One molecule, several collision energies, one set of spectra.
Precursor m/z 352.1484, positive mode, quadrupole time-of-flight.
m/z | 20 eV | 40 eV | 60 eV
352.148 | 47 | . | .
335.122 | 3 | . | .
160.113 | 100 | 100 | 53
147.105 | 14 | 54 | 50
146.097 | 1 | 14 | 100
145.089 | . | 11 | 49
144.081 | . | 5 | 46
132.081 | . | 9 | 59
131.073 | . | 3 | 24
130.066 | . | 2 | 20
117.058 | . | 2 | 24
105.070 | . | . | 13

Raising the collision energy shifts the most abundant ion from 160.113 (C11H14N+) to 146.097 (C10H12N+).
- Which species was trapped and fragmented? [M+H]+
- Base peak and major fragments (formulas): 160.113 C11H14N+; 147.105 C10H13N+; 146.097 C10H12N+; 145.089 C10H11N+; 144.081 C10H10N+; 132.081 C9H10N+; 131.073 C9H9N+; 130.066 C9H8N+
- Write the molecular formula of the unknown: C20H21N3OS
- SMILES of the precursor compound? c1c(C)ccc2c1CCCN2CC(=O)Nc1sc2c(c1C#N)CCC2
